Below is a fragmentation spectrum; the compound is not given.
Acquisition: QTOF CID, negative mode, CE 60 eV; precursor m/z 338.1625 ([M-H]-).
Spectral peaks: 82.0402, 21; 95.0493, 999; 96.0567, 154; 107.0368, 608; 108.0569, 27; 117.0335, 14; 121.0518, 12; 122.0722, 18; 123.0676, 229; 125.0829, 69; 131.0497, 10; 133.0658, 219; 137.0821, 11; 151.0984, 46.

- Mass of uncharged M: 339.1695
- Give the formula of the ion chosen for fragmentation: C18H20N5O2-
- m/z 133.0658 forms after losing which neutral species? C9H11N5O
- Which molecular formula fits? C18H21N5O2
- Rings/DBs: 11
- Substructures: amide; tertiary amine; benzene ring; furan
- Which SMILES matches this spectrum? Cc1c(CNC(=O)C2Cn3c(C)nnc3CN2C)oc2ccccc12
- Molecule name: 3,7-dimethyl-N-[(3-methyl-1-benzofuran-2-yl)methyl]-5H,6H,7H,8H-[1,2,4]triazolo[4,3-a]pyrazine-6-carboxamide
